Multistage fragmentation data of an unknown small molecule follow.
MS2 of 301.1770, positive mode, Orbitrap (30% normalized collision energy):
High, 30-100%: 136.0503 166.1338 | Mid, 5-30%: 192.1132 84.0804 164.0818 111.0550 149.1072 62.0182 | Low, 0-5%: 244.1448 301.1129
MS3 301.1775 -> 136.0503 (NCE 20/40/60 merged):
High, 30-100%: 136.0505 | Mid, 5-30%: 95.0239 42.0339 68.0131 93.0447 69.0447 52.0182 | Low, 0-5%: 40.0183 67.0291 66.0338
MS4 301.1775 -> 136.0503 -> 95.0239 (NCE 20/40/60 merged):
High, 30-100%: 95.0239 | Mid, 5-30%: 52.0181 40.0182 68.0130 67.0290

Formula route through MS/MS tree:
C15H21N6O+ -(C9H15N3)-> C6H6N3O+ -(C2H3N)-> C4H3N2O+
State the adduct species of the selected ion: [M+H]+
What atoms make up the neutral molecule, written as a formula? C15H20N6O
Give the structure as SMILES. Cc1nccc(NC(=O)N2CCC(c3cnn(C)c3)CC2)n1
